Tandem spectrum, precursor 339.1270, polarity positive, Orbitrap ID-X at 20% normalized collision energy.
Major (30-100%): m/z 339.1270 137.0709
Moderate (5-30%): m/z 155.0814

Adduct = [M+H]+
Formula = C18H18N4OS
Smiles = CCn1nc(C(=O)Nc2nc3c(s2)CCc2ccccc2-3)cc1C
